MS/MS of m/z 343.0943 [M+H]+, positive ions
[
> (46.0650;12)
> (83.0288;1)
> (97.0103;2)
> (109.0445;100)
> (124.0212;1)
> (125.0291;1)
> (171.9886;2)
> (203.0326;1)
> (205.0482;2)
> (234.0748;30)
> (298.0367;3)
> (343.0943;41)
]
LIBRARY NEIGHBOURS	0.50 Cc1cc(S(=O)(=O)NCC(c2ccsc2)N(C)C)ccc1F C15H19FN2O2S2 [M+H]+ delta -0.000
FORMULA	C15H19FN2O2S2
PRECURSOR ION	C15H20FN2O2S2+
SMILES	c1cc(CS(=O)(=O)NCC(c2ccsc2)N(C)C)ccc1F
INSTRUMENT	Orbitrap ID-X
COLLISION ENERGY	merged NCE 15/20/30/60
